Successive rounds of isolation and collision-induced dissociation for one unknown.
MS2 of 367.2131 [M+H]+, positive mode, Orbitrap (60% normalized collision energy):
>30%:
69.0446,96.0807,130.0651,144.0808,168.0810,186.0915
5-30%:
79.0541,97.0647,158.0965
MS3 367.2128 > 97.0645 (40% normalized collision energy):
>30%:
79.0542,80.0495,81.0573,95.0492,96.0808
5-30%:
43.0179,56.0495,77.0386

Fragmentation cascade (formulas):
C21H27N4O2+ -(C15H18N4O)-> C6H9O+
Question: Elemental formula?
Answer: C21H26N4O2
Question: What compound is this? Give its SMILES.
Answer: O=C(CCCc1c[nH]c2ccccc12)NC1CC(Cn2ccnc2)CC1O
